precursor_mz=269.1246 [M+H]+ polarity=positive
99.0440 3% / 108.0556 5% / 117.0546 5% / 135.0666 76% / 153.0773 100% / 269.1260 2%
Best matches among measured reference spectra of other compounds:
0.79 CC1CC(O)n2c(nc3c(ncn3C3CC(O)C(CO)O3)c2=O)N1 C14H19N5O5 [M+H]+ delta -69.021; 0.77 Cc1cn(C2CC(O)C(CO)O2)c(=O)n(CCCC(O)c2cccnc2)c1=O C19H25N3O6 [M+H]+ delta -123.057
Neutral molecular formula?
C11H16N4O4
Major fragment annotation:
153.0773 C6H9N4O+, 135.0666 C6H7N4+, 117.0546 C5H9O3+, 108.0556 C5H6N3+
What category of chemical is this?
Organoheterocyclic compounds > Imidazodiazepines
Proposed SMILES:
OCC1OC(n2cnc3c2NC=NCC3O)CC1O
Which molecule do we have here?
pentostatin
Known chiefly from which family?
Streptomycetaceae
Instrument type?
Orbitrap ID-X
Energy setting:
NCE 30%
